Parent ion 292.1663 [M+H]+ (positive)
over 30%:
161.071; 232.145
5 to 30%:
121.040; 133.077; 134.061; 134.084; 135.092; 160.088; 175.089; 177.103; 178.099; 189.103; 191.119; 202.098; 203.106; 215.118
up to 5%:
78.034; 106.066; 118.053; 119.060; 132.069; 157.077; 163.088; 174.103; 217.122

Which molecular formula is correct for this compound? C15H21N3O3. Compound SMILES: C1CC1Nc1ccc(C(=O)NC(C)(CC)C(=O)OC)cn1. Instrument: Bruker timsTOF Pro 2. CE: 40 eV. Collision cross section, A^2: 175.7.
